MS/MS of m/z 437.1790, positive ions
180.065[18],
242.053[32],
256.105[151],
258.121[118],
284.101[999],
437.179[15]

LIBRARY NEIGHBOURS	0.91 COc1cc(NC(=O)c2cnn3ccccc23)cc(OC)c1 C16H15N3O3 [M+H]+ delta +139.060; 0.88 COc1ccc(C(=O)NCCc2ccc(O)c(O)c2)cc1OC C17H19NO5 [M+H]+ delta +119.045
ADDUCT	[M+H]+
FORMULA	C21H23F3N4O3
SMILES	COc1cccc(NC(=O)N2CCC3CN(c4ccc(C(F)(F)F)cn4)CC32)c1OC
INSTRUMENT	Orbitrap ID-X
COLLISION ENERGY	NCE 30%
